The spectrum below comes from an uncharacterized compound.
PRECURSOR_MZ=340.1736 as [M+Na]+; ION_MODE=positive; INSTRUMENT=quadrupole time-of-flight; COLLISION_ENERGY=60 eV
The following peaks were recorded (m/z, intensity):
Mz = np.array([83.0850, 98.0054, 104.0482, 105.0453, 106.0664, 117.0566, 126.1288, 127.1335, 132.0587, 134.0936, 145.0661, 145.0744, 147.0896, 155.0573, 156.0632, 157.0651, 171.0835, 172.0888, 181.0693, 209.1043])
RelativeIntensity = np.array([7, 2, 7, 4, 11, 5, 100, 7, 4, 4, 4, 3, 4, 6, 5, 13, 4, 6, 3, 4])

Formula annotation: C16H23N5O2. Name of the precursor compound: 2-(4-{3-methyl-3H-imidazo[4,5-b]pyridine-6-carbonyl}-1,4-diazepan-1-yl)propan-1-ol. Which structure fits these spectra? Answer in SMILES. CC(CO)N1CCCN(C(=O)c2cnc3c(c2)ncn3C)CC1.
